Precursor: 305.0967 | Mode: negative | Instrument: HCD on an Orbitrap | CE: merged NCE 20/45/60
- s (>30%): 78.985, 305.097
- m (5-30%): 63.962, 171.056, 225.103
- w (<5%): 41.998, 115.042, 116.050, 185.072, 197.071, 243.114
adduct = [M-H]-
precursor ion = C15H17N2O3S-
diagnostic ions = 41.998 = cyanate
formula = C15H18N2O3S
smiles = O=C(c1ccc2cc[nH]c2c1)N1CCCC(S(C)(=O)=O)C1
